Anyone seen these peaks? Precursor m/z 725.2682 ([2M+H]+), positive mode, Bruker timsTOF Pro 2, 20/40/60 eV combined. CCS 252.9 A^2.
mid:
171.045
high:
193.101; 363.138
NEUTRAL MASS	362.1300
FORMULA	C18H22N2O4S
FRAGMENTS	171.045 C11H7O2+
SMILES	CS(=O)(=O)NCC1CCCCN1C(=O)c1cc2ccccc2cc1O
